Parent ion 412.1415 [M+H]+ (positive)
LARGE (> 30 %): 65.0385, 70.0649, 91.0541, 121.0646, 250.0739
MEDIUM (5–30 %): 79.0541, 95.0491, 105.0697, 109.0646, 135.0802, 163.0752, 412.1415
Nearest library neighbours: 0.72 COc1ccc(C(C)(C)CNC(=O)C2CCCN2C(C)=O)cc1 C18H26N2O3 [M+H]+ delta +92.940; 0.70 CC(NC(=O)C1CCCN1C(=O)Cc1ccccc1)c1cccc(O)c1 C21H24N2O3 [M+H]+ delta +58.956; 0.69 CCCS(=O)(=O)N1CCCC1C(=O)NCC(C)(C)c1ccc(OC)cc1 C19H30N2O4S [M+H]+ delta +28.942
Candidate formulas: C18H26ClF3NO2P (+0.1 ppm), C22H22ClN3O3 (-1.8 ppm), C10H27FN5O7PS (-2.6 ppm), C16H27Cl2N3O5 (+3.5 ppm), C19H23ClFN3O4 (-4.6 ppm); 78 CHNOPSFCl formulas within 5 ppm
Give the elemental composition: C22H22ClN3O3
Write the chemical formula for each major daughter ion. 121.0646 C8H9O+, 91.0541 C7H7+, 70.0649 C4H8N+
Characteristic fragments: 91.0541 = benzyl/tropylium; 70.0649 = pyrrolinium (proline/pyrrolidine immonium)
Elucidated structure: COc1ccccc1CCC(=O)N1CCCC1c1nc(-c2cccc(Cl)c2)no1
Identity: 1-{2-[3-(3-CHLOROPHENYL)-1,2,4-OXADIAZOL-5-YL]PYRROLIDIN-1-YL}-3-(2-METHOXYPHENYL)PROPAN-1-ONE
Instrument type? Orbitrap ID-X, MSn scans merged into one pseudo-MS2
CE: merged NCE 20/30/40/60
